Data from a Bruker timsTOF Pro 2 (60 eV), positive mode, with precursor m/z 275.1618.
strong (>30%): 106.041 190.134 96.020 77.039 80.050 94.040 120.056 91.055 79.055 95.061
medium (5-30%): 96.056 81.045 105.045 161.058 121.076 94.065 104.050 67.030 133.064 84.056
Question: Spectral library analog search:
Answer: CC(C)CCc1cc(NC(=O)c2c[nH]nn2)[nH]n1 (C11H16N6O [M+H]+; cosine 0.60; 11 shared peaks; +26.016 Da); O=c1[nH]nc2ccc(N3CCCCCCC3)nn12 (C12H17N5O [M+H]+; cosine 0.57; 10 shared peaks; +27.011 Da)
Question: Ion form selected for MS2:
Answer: [M+H]+
Question: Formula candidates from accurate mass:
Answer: C13H18N6O (+1.1 ppm), C18H20F2 (+4.4 ppm), C7H20F2N6O3 (-7.2 ppm); 14 CHNOPSFCl formulas within 10 ppm
Question: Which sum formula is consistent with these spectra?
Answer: C13H18N6O
Question: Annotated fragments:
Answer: 190.134 C11H16N3+, 106.041 C5H4N3+, 96.020 C3H2N3O+
Question: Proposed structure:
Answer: O=C(Nc1cc(C2CCCCCC2)[nH]n1)c1c[nH]nn1
